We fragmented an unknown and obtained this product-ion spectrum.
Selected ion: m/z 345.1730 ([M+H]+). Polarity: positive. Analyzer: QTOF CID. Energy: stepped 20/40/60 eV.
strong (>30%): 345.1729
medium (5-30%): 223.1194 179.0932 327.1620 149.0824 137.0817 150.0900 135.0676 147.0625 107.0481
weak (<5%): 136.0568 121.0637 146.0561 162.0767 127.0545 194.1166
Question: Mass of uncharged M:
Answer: 344.1649
Question: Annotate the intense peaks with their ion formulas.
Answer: 327.1620 C18H20FN4O+, 223.1194 C10H15N4O2+, 179.0932 C8H11N4O+
Question: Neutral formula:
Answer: C18H21FN4O2
Question: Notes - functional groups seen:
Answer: alcohol; benzene ring; morpholine; pyrrolidine; pyrimidine; aryl fluoride
Question: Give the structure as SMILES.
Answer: OC1CC(c2cccc(F)c2)N(c2ccnc(N3CCOCC3)n2)C1
